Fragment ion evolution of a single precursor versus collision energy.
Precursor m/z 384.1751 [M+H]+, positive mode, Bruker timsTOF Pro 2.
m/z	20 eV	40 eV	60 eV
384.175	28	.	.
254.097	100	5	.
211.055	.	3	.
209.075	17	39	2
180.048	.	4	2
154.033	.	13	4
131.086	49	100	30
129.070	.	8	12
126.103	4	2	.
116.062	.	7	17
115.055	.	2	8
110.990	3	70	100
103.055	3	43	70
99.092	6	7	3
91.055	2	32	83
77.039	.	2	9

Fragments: 209.075 C10H13N2OS+, 154.033 C7H8NOS+, 131.086 C10H11+, 129.070 C10H9+, 116.062 C9H8+, 110.990 C5H3OS+, 103.055 C8H7+, 91.055 C7H7+
Formula: C21H25N3O2S
Smiles: O=C(CN1CCN(C(=O)c2cccs2)CC1)NC1(c2ccccc2)CCC1
